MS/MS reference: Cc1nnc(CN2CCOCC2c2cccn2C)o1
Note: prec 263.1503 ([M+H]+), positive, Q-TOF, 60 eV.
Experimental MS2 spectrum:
+++, >30%: 94.066 [C6H8N+]
++, 5-30%: 77.039 [C6H5+] / 78.034 [C5H4N+] / 80.049 [C5H6N+] / 81.058 [C5H7N+] / 82.066 [C5H8N+] / 93.058 [C6H7N+] / 96.082 [C6H10N+]
CCS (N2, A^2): 155.5
